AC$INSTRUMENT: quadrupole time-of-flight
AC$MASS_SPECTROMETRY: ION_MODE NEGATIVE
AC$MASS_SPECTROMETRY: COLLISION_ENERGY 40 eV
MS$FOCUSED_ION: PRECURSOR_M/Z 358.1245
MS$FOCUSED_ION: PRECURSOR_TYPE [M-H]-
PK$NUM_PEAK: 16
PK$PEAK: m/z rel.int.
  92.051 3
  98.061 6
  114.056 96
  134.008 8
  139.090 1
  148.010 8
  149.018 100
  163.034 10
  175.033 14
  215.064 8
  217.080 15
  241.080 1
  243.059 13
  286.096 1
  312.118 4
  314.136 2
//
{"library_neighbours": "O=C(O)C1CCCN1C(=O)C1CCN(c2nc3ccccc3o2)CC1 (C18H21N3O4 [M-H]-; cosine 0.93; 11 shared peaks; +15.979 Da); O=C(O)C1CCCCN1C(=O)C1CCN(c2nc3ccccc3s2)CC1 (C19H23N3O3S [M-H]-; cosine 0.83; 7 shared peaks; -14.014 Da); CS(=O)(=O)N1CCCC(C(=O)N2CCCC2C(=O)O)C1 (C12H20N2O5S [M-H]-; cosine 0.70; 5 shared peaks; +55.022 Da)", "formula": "C18H21N3O3S", "fragments": "243.059 C13H11N2OS-; 217.080 C12H13N2S-; 175.033 C9H7N2S-; 149.018 C7H5N2S-; 114.056 C5H8NO2-", "smiles": "O=C(O)C1CCCN1C(=O)C1CCN(c2nc3ccccc3s2)CC1"}
